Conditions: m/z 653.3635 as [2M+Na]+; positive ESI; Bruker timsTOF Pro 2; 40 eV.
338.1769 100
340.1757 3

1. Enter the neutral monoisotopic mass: 315.1868
2. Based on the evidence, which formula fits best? C16H29NO3S
3. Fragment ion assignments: 338.1769 C16H29NNaO3S+
